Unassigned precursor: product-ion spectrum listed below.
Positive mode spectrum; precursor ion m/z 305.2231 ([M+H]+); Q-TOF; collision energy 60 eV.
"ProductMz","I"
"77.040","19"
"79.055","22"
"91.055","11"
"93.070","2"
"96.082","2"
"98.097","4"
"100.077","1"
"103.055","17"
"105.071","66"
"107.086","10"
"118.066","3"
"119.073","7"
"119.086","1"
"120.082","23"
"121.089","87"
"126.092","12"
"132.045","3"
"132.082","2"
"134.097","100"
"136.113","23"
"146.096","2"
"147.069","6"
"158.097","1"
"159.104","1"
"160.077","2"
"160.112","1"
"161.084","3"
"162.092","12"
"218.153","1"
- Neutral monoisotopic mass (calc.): 304.2151
- Precursor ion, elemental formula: C18H29N2O2+
- Major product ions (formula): 134.097 C9H12N+; 121.089 C8H11N+; 105.071 C8H9+
- Give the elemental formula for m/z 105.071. C8H9+
- Which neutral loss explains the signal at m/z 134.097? C9H17NO2
- Diagnostic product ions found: 77.040 = phenyl
- Which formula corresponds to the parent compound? C18H28N2O2
- What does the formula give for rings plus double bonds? 6
- Groups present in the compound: amide; tertiary amine; benzene ring; morpholine
- Deduced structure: Cc1cc(C)cc(N(C)C(=O)CCCCN2CCOCC2)c1
